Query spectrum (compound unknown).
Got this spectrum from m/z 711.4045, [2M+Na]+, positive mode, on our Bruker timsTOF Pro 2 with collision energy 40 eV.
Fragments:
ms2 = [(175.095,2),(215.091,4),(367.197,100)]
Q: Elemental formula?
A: C16H24N8O
Q: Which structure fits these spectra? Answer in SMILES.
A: O=C(Nc1ncn(C2CCCCC2)n1)N1CCCC(n2cncn2)C1
Q: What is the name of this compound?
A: N-(1-cyclohexyl-1H-1,2,4-triazol-3-yl)-3-(1H-1,2,4-triazol-1-yl)piperidine-1-carboxamide
